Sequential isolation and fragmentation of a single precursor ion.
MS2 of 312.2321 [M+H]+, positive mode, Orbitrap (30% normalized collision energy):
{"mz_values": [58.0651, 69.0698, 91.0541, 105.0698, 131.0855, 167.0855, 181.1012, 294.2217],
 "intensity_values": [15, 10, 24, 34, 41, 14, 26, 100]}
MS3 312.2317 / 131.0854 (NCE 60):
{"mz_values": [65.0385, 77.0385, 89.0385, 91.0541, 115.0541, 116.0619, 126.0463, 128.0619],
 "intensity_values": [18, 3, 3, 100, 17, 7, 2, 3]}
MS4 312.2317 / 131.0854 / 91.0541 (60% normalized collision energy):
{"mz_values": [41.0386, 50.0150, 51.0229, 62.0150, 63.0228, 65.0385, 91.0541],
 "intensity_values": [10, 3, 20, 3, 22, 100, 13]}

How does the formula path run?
C21H30NO+, minus C11H19NO gives C10H11+, minus C3H4 gives C7H7+
FORMULA	C21H29NO
SMILES	C(Cc1ccccc1)(c1ccccc1)C(C)(O)CCCN(C)C
